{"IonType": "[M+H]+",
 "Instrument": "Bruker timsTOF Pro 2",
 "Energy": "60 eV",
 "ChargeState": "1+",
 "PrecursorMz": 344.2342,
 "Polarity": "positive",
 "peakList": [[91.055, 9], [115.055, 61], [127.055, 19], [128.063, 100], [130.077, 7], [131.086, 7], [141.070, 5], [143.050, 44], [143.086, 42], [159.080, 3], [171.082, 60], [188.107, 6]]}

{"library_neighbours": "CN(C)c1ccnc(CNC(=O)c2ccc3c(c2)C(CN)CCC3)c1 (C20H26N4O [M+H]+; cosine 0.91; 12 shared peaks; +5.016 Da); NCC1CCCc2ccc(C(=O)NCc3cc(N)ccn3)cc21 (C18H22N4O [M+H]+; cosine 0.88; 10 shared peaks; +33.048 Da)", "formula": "C20H29N3O2", "groups": "amide, primary amine, secondary amine, benzene ring, morpholine", "smiles": "CC1(C)CN(C(=O)c2ccc3c(c2)C(CN)CCC3)CC2(CNC2)O1", "name": "1-(7-{6,6-dimethyl-5-oxa-2,8-diazaspiro[3.5]nonane-8-carbonyl}-1,2,3,4-tetrahydronaphthalen-1-yl)methanamine"}
